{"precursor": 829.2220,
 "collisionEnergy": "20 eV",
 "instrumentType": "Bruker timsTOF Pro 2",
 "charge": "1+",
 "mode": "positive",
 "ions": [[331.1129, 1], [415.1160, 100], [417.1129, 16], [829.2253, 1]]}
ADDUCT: [2M+H]+
NEUTRAL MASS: 414.1072
FORMULA: C21H22N2O3S2
